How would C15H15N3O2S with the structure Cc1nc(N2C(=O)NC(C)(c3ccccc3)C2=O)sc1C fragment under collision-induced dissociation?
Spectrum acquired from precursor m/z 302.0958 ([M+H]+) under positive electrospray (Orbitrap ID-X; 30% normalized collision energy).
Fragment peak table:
strong (>30%): 120.0807 [C8H10N+] 155.0272 [C6H7N2OS+]
medium (5-30%): 62.0184 103.0542 [C8H7+] 141.0481 [C6H9N2S+] 231.0952 [C13H15N2S+] 259.0901 [C14H15N2OS+] 302.0960 [C15H16N3O2S+]
